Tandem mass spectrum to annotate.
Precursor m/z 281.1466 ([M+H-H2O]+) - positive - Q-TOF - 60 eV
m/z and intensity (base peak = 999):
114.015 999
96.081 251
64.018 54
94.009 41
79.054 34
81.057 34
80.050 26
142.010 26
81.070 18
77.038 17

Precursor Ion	C15H19F2N2O+
Fragments	114.015 C5H2F2N+, 96.081 C6H10N+, 94.009 C5HFN+, 81.057 C5H7N+, 79.054 C6H7+, 64.018 C4H2N+
Formula	C15H20F2N2O2
Smiles	CC(C)CC1(CO)CCCN1C(=O)c1ncc(F)cc1F
Name	[1-(3,5-difluoropyridine-2-carbonyl)-2-(2-methylpropyl)pyrrolidin-2-yl]methanol
